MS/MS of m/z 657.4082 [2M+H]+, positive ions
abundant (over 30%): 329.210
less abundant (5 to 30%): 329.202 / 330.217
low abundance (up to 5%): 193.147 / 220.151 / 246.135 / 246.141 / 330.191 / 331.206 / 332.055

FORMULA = C17H24N6O
SMILES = CCCc1cc(C(=O)N2CCC(Nc3ccc(C)nn3)CC2)[nH]n1
INSTRUMENT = Bruker timsTOF Pro 2
COLLISION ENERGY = 40 eV
CCS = 257.0
